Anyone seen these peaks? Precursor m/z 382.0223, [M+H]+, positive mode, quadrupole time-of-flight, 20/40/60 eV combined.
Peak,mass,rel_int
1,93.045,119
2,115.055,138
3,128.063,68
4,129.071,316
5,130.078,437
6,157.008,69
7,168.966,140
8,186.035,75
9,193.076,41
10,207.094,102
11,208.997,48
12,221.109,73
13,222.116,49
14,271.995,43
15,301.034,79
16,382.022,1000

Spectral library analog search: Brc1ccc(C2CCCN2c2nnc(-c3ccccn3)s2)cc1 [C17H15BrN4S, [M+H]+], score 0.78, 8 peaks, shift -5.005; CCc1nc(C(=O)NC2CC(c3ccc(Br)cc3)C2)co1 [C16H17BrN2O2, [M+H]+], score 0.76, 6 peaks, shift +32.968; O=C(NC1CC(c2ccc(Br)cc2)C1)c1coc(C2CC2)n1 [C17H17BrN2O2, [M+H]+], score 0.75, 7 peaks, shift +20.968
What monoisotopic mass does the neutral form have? 381.0147
What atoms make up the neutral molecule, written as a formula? C15H16BrN3O2S
Assigned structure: c1ccnc(NCC2(c3ccccc3Br)CC2)c1S(N)(=O)=O
